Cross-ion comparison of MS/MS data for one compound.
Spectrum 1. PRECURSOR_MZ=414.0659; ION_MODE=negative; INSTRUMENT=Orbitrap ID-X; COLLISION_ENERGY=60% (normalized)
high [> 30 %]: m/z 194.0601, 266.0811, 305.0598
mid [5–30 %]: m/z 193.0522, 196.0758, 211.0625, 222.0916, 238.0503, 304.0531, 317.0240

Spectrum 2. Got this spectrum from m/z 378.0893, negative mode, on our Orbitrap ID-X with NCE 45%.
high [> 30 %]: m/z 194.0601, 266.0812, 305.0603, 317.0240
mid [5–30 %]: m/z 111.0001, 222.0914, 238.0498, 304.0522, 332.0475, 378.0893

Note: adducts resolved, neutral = 379.0965 from 414.0659 as [M+Cl]-; 379.0966 from 378.0893 as [M-H]-.
Anyone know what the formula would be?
C22H18ClNO3
Annotate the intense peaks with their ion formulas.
from the [M-H]- precursor, 304.0522 C19H11ClNO-, 266.0812 C16H12NO3-, 238.0498 C14H8NO3-, 222.0914 C15H12NO-, 194.0601 C13H8NO-
Annotation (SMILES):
CCOC(=O)C1=C(C)NC2=C(C(=O)c3ccccc32)C1c1cccc(Cl)c1
